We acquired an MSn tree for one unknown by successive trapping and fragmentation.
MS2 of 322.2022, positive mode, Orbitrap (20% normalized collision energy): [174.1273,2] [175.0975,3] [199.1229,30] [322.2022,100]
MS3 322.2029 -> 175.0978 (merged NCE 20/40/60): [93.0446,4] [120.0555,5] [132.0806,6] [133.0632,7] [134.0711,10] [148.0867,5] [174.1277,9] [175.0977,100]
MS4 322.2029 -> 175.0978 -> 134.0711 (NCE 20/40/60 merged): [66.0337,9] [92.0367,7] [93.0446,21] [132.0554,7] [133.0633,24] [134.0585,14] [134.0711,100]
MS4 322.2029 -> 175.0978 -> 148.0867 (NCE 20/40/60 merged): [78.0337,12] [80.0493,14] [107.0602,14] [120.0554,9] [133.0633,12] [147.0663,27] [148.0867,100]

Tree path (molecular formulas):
C19H24N5+ -(C10H13N)-> C9H11N4+ -(C2H3N)-> C7H8N3+
C19H24N5+ -(C10H13N)-> C9H11N4+ -(CHN)-> C8H10N3+
ADDUCT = [M+H]+
FORMULA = C19H23N5
SMILES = Cc1cccc(N2CCN(c3nc4cccnc4n3C)CC2)c1C
